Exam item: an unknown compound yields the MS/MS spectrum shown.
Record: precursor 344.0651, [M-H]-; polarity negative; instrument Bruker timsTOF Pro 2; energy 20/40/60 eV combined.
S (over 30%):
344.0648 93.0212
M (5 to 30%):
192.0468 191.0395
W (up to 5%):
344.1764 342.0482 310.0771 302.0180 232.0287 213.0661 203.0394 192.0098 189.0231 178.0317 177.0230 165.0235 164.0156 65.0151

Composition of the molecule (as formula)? C15H15N5OS2
Propose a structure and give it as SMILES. C=CCN(Cc1cccs1)C(=O)c1sc(-c2nnc[nH]2)nc1C
